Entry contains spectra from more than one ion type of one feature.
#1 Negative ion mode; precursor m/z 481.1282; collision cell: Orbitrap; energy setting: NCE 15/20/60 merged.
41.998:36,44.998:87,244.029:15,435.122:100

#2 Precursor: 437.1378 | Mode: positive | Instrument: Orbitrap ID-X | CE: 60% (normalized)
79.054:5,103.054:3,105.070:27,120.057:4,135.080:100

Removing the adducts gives 436.1300 from 481.1282 as [M+HCOO]-, 436.1305 from 437.1378 as [M+H]+.
1. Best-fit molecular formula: C23H21ClN4O3
2. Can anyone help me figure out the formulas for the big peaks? from the [M+H]+ precursor, 135.080 C9H11O+, 105.070 C8H9+, 103.054 C8H7+, 79.054 C6H7+
3. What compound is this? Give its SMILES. c1ccc(-c2nc(-c3cccc(Cl)c3)no2)n1CC(=O)NC(C)c1ccc(OC)cc1
